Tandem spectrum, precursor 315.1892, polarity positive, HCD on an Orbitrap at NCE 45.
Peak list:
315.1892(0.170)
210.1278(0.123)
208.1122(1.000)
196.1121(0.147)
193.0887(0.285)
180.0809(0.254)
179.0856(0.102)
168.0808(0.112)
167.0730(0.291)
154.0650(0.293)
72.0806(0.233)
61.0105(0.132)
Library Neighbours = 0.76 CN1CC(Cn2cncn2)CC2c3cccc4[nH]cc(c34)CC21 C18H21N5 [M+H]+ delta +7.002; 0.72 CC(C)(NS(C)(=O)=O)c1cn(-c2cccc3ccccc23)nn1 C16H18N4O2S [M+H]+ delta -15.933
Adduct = [M+H]+
Candidate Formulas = C19H26N2S (+0.8 ppm), C14H29F2O3P (-1.0 ppm), C17H28FO2P (+2.6 ppm), C9H27N6O4P (-3.9 ppm), C10H27ClN6O3 (-4.4 ppm); 12 CHNOPSFCl formulas within 5 ppm
Formula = C19H26N2S
Fragments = 208.1122 C15H14N+, 196.1121 C14H14N+, 193.0887 C14H11N+, 180.0809 C13H10N+, 167.0730 C12H9N+, 154.0650 C11H8N+, 72.0806 C4H10N+, 61.0105 C2H5S+
Class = Quinolines and derivatives / Indoloquinolines
Groups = tertiary amine; thioether; benzene ring; indole; piperidine
Smiles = CCCN1CC(CSC)CC2c3cccc4[nH]cc(c34)CC21
Name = pergolide
